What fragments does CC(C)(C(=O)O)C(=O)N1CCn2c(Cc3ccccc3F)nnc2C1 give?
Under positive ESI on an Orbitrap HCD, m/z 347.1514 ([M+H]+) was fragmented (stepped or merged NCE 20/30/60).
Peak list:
M/Z:
303.1619,347.1515,233.1201,109.0449,208.0885,69.0334,232.1250,112.0757,56.0495,44.0495,136.0558,190.0778,192.0934,154.0976,178.0779,41.0386,114.0662,82.0651,136.0871
Intensity:
1.00,0.36,0.22,0.15,0.13,0.09,0.09,0.08,0.08,0.08,0.07,0.06,0.04,0.03,0.03,0.03,0.03,0.03,0.02
ion:
C16H20FN4O+,C17H20FN4O3+,C12H14FN4+,C7H6F+,-,C4H5O+,-,C6H10NO+,C3H6N+,C2H6N+,-,C10H9FN3+,C10H11FN3+,-,C9H9FN3+,C3H5+,-,C5H8N+,-
